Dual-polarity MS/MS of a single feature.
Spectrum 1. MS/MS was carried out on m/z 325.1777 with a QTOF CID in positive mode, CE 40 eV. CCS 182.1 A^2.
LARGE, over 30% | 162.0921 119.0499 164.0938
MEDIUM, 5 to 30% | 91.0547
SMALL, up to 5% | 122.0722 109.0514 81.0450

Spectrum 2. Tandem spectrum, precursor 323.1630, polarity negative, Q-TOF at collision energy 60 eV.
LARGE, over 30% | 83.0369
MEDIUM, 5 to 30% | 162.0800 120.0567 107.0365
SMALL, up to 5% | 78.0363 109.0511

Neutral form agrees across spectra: 324.1704 from 325.1777 as [M+H]+, 324.1703 from 323.1630 as [M-H]-.
1. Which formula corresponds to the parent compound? C17H20N6O
2. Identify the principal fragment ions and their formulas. from the [M+H]+ precursor, 164.0938 C7H10N5+, 162.0921 C10H12NO+, 119.0499 C8H7O+, 91.0547 C7H7+
3. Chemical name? N-[2-({5,6-dimethyl-[1,2,4]triazolo[1,5-a]pyrimidin-7-yl}amino)ethyl]-3-methylbenzamide
4. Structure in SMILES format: Cc1cccc(C(=O)NCCNc2c(C)c(C)nc3ncnn23)c1
